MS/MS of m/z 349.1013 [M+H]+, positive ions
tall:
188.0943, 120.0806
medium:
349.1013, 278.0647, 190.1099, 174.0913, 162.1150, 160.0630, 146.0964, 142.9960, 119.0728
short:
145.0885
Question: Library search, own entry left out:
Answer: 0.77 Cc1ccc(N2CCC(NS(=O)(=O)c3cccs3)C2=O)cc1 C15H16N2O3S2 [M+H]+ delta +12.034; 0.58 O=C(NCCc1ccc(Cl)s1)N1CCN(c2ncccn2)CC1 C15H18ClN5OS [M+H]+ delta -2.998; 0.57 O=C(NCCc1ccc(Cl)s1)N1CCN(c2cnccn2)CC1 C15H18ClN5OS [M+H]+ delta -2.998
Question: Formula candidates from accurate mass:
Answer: C14H22Cl2N4S (-0.6 ppm), C17H17FN2O3S (-1.1 ppm), C19H21ClO2S (-3.0 ppm), C14H18F2N2O4S (-4.3 ppm); 53 CHNOPSFCl formulas within 5 ppm
Question: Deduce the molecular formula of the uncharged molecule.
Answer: C17H17FN2O3S
Question: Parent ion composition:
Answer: C17H18FN2O3S+
Question: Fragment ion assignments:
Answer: 190.1099 C11H14N2O+; 188.0943 C11H12N2O+; 174.0913 C11H12NO+; 162.1150 C10H14N2+; 160.0630 C9H8N2O+; 142.9960 C6H4FOS+; 120.0806 C8H10N+; 119.0728 C8H9N+
Question: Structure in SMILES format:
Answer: Cc1ccc(N2CCC(NS(=O)(=O)c3cccc(F)c3)C2=O)cc1
Question: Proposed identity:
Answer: 3-FLUORO-N-[1-(4-METHYLPHENYL)-2-OXOPYRROLIDIN-3-YL]BENZENE-1-SULFONAMIDE
Question: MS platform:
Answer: Orbitrap ID-X
Question: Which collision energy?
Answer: NCE 30%
